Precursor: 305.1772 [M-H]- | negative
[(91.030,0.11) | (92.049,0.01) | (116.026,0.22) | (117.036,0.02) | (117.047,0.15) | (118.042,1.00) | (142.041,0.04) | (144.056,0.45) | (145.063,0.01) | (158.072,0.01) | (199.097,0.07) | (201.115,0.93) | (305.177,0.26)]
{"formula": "C19H22N4", "fragments": "201.115 C11H13N4-, 199.097 C11H11N4-, 144.056 C8H6N3-, 142.041 C8H4N3-, 118.042 C6H4N3-, 117.047 C7H5N2-, 116.026 C6H2N3-, 91.030 C5H3N2-", "groups": "tertiary amine, nitrile, benzene ring, pyridine, piperidine", "smiles": "Cc1ccccc1CN1CCC(Nc2ccc(C#N)cn2)CC1", "name": "6-({1-[(2-methylphenyl)methyl]piperidin-4-yl}amino)pyridine-3-carbonitrile", "instrument": "Bruker timsTOF Pro 2", "collision_energy": "40 eV", "ccs": "185.2"}
